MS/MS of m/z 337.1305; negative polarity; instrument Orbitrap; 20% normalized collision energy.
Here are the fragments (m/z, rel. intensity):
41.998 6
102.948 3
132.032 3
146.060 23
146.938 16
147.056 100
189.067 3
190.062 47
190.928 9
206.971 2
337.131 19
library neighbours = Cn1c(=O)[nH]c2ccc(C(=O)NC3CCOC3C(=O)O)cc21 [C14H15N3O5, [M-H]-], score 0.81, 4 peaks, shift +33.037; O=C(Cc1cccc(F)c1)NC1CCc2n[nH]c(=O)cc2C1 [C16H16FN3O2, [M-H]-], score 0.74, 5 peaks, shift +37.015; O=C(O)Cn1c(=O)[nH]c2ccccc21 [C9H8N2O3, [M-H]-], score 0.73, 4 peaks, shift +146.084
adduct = [M-H]-
neutral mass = 338.1379
formula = C18H18N4O3
fragments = 190.062 C9H8N3O2-, 147.056 C8H7N2O-, 146.060 C9H8NO-
smiles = COc1ccn2ncc(C(=O)NC(Cc3ccccc3)C(N)=O)c2c1
